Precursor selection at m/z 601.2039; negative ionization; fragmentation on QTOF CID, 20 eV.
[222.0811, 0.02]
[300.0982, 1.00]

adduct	[2M-H]-
formula	C15H15N3O4
